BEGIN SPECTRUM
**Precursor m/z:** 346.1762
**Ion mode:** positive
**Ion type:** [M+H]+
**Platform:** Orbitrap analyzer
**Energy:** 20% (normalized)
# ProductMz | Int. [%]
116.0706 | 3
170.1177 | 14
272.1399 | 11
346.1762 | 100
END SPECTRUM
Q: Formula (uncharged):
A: C18H23N3O4
Q: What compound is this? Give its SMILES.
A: CCOC(=O)CN1CCC(N2CC(=O)N(c3ccccc3)C2=O)CC1
